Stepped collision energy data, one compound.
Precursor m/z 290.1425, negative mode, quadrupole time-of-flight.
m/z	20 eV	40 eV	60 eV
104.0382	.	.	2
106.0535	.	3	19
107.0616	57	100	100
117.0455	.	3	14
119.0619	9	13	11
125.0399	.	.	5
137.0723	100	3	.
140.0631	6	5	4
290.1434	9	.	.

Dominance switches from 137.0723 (C7H9N2O-) to 107.0616 (C6H7N2-) across the collision energy range.
Q: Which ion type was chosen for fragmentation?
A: [M-H]-
Q: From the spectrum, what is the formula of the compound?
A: C14H18FN5O
Q: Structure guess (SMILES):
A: CCc1ncnc(NCC2CCOC2c2ncc[nH]2)c1F
